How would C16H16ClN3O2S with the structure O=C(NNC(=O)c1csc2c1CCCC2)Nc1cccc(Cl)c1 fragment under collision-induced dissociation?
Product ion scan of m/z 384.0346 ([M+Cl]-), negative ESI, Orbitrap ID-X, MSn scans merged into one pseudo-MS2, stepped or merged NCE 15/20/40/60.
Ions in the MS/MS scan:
peaks <- data.frame(moz = c(41.9983, 57.0091, 137.0430, 195.0594, 221.0387, 348.0569),
  intensity = c(5, 5, 9, 100, 5, 35))
